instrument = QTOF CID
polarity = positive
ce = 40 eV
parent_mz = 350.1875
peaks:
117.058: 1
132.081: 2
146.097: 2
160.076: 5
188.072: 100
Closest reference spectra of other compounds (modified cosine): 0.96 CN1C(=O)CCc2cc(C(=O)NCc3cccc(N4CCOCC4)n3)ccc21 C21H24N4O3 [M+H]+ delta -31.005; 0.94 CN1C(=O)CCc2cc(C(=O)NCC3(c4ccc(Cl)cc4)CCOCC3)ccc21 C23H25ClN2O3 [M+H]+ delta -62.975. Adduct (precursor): [M+H]+. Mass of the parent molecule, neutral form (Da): 349.1790. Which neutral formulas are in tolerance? C21H23N3O2 (+3.4 ppm), C11H21F2N9O2 (+4.6 ppm), C10H23N9O5 (-5.7 ppm); 37 CHNOPSFCl formulas within 10 ppm. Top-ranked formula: C21H23N3O2. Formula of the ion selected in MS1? C21H24N3O2+. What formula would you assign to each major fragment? 188.072 C11H10NO2+, 160.076 C10H10NO+. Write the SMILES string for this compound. CN1C(=O)CCc2cc(C(=O)NCC3(c4ccccn4)CCC3)ccc21.
